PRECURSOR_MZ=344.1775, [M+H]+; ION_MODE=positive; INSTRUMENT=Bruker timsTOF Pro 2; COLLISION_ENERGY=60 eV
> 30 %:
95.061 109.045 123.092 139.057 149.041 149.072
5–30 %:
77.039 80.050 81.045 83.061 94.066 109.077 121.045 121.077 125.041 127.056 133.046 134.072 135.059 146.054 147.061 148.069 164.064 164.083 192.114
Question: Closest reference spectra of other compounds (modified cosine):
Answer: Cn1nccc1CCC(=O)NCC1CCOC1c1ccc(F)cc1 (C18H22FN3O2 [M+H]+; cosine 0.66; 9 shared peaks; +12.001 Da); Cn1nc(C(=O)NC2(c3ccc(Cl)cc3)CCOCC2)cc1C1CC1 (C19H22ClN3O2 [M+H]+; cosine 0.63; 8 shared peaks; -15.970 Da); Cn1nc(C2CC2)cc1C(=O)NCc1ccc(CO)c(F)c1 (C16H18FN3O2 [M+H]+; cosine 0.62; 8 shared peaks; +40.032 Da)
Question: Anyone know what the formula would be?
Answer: C19H22FN3O2
Question: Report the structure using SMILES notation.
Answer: c1(OC)ccc(C2CC(NC(=O)c3cc(C4CC4)nn3C)C2)cc1F
